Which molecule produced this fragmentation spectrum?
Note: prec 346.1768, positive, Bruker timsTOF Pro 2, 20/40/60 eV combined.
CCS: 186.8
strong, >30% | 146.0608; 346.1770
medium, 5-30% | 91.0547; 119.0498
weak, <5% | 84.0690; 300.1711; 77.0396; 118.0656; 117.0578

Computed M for [M+H]+: 346.1768 - 1.0073 = 345.1695
Accurate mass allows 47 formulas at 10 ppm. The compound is C18H23N3O4 (+1.9 ppm, 9 rings plus double bonds).
Proposed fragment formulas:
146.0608 C9H8NO+, loss of C9H16N2O3
119.0498 C8H7O+, loss of C10H17N3O3
91.0547 C7H7+, loss of C11H17N3O4; benzyl/tropylium
84.0690 C4H8N2+, loss of C14H16NO4
Assign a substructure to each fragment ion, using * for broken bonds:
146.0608 *Cc1ccc(OC)c(C#N)c1
119.0498 *Cc1ccc(OC)c(*)c1
84.0690 *N1CCN(*)CC1
Assigned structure N1(Cc2ccc(OC)c(C#N)c2)CCN(C2(C(=O)O)CCOC2)CC1; molecular formula C18H23N3O4.
